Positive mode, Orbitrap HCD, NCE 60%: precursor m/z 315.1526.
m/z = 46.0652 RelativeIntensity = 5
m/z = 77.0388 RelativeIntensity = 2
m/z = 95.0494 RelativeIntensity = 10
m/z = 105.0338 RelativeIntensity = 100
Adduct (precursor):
[M+H]+
State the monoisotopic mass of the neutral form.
314.1453
Which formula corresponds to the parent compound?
C18H22N2OS
Annotated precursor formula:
C18H23N2OS+
Which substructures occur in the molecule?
amide, tertiary amine, benzene ring, thiophene
Inferred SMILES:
CN(C)Cc1sc2c(c1NC(=O)c1ccccc1)CCCC2
